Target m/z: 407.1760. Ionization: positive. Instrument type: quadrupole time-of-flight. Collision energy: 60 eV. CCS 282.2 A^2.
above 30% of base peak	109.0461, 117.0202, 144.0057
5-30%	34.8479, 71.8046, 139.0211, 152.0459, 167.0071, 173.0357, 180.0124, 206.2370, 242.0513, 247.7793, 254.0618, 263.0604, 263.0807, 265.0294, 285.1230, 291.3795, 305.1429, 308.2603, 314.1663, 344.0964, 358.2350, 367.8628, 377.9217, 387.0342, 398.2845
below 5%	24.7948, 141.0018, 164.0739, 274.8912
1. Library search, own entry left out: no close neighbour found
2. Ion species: [M+Na]+
3. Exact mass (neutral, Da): 384.1849
4. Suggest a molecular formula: C22H25FN2O3
5. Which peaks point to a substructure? 109.0461 = fluorobenzyl
6. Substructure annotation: amide, benzene ring, pyridine, aryl fluoride
7. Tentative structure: C1C(NC(=O)c2cccnc2OCc2ccccc2F)CCOC12CCCC2
8. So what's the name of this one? 2-[(2-fluorophenyl)methoxy]-N-{6-oxaspiro[4.5]decan-9-yl}pyridine-3-carboxamide
